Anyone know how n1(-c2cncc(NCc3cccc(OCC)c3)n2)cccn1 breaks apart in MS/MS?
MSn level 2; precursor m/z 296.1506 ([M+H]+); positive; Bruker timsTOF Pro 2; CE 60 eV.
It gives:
{"ions": [[77.0397, 74, "C6H5+"], [79.0553, 23, "C6H7+"], [91.0553, 38, "C7H7+"], [105.0707, 2, "C8H9+"], [107.0500, 100, "C7H7O+"], [118.0406, 3], [118.0657, 3, "C8H8N+"], [119.0499, 5, "C8H7O+"], [120.0557, 3], [134.0596, 2, "C8H8NO+"], [135.0814, 6, "C9H11O+"], [146.0607, 3], [171.0563, 2], [198.0666, 2, "C11H8N3O+"]]}
CCS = 177.0
